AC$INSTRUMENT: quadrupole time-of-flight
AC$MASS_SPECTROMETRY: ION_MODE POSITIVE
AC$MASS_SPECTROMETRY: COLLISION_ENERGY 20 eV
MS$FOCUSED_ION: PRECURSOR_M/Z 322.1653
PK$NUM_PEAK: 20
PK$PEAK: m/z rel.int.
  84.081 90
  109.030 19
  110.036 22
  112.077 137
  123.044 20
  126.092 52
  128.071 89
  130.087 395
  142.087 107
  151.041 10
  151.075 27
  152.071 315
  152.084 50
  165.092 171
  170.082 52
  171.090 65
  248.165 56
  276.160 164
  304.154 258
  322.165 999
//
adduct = [M+H]+
formula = C17H23NO5
smiles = CCCOc1ccc(OCC(=O)N2CCCC(C(=O)O)C2)cc1
